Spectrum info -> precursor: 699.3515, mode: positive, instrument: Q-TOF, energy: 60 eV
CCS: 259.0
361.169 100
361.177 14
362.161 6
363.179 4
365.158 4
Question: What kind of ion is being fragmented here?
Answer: [2M+Na]+
Question: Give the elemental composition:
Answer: C18H24F2N2O2
